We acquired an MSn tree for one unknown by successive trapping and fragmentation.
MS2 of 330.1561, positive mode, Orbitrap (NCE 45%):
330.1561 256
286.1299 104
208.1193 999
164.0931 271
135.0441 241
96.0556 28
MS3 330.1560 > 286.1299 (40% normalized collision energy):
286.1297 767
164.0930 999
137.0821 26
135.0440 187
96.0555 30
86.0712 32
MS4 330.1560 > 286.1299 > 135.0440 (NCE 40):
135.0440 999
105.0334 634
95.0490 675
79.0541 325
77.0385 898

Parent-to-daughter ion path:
C16H20N5O3+ -(C2H4O)-> C14H16N5O2+ -(C6H9N5)-> C8H7O2+
adduct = [M+H]+
formula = C16H19N5O3
smiles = Nc1nc(N2CCOCC2)nc(N)c1Cc1ccc2c(c1)OCO2
